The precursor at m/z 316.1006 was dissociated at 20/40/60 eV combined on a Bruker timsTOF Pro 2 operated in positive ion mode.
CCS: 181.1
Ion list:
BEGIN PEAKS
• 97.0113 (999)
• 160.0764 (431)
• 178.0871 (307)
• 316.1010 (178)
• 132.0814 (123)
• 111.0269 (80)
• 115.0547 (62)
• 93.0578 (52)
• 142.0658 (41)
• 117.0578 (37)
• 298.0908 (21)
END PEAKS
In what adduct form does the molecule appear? [M+H]+. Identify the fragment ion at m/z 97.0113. C5H5S+. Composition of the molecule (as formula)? C17H17NO3S. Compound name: rac-(1R,2R)-2-{4-[3-(thiophen-2-yl)propanamido]phenyl}cyclopropane-1-carboxylic acid. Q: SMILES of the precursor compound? O=C(CCc1cccs1)Nc1ccc(C2CC2C(=O)O)cc1.
